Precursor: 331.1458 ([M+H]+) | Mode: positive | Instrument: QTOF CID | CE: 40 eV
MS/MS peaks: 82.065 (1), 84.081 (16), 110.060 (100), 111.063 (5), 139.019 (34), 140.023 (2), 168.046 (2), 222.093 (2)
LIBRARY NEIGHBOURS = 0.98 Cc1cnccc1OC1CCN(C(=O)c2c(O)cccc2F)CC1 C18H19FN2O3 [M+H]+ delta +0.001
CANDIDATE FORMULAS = C18H19FN2O3 (+1.7 ppm), C10H26N4O4S2 (-3.1 ppm), C18H22N2O2S (-5.1 ppm), C11H22N8S2 (-7.2 ppm), C11H24F2N4OS2 (+7.8 ppm); 57 CHNOPSFCl formulas within 10 ppm
FORMULA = C18H19FN2O3
PRECURSOR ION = C18H20FN2O3+
FRAGMENTS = 139.019 C7H4FO2+, 110.060 C6H8NO+, 84.081 C5H10N+
DIAGNOSTIC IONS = 84.081 = tetrahydropyridinium (piperidine type)
GROUPS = amide, phenol, benzene ring, pyridine, piperidine, aryl fluoride
SMILES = Cc1cnccc1OC1CCN(C(=O)c2cccc(F)c2O)CC1
